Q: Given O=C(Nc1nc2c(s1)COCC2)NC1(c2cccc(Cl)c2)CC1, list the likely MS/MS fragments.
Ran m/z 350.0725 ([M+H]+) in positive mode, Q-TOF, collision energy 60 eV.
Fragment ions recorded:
productMz <- c(100.0219, 115.0546, 116.0623, 127.0329, 153.0124, 157.0434)
h <- c(8, 5, 6, 100, 12, 8)
